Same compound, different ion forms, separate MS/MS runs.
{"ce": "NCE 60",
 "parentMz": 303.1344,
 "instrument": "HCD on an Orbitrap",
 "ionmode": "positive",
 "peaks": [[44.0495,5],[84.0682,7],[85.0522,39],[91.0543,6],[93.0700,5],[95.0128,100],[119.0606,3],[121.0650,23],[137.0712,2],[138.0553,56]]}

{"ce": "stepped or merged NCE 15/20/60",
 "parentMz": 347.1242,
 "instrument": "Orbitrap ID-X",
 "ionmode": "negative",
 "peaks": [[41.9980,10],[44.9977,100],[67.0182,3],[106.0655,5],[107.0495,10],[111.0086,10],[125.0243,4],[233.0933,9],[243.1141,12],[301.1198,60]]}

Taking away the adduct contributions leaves 302.1271 from 303.1344 as [M+H]+, 302.1260 from 347.1242 as [M+HCOO]-.
FORMULA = C16H18N2O4
FRAGMENTS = from the [M+HCOO]- precursor, 301.1198 C16H17N2O4-; 243.1141 C14H15N2O2-; 233.0933 C12H13N2O3-; 107.0495 C7H7O-; 41.9980 CNO-
SMILES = Cc1ccc(OCC(=O)NCCNC(=O)c2ccco2)cc1
